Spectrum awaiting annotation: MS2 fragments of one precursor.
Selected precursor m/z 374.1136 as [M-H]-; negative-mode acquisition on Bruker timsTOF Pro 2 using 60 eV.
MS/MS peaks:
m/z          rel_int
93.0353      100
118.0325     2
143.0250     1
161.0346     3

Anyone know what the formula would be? C21H17N3O4. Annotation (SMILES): NC(=O)c1cc(NC(=O)c2cccc(Oc3ccccc3)c2)cc(C(N)=O)c1.
